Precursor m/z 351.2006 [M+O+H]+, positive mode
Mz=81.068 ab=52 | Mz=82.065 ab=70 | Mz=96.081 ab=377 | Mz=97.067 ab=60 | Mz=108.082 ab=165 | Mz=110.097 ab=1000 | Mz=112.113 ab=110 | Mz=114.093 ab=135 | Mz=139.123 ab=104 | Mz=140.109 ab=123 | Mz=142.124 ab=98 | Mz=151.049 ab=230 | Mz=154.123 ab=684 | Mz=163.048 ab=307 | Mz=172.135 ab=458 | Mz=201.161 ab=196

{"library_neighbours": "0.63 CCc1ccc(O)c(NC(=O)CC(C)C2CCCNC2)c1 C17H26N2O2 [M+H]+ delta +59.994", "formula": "C15H25F3N4O", "fragments": "163.048 C6H6F3N2+; 154.123 C9H16NO+; 151.049 C5H6F3N2+; 140.109 C8H14NO+; 114.093 C6H12NO+; 112.113 C7H14N+; 110.097 C7H12N+; 96.081 C6H10N+", "smiles": "CC(O)CN1CCC(CNCc2nccn2CC(F)(F)F)CC1", "instrument": "Bruker timsTOF Pro 2", "collision_energy": "40 eV", "ccs": "175.0"}
